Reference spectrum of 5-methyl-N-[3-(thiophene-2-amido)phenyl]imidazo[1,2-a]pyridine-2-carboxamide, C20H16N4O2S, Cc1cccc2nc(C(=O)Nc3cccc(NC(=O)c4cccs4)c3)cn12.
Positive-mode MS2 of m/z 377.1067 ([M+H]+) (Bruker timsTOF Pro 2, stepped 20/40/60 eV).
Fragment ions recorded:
159.0560 (999), 377.1074 (483), 131.0610 (331), 201.0486 (115), 104.0502 (112), 359.0970 (43), 177.0666 (37), 103.0299 (30), 110.9906 (24), 249.1144 (23)
